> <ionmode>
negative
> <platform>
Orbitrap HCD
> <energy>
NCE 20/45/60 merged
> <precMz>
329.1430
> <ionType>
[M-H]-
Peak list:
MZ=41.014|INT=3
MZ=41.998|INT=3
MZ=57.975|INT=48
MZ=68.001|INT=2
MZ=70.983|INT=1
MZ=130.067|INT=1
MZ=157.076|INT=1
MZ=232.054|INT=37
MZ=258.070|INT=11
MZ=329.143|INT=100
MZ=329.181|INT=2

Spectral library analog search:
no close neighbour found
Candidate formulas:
C11H25Cl2FN6 (+0.3 ppm), C16H24ClFN2O2 (-2.3 ppm), C17H22N4OS (-3.5 ppm); 24 CHNOPSFCl formulas within 5 ppm
What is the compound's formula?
C17H22N4OS
Annotated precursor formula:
C17H21N4OS-
SMILES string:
Cc1ccccc1Cc1n[nH]c(SCCN2CCCC2)nc1=O
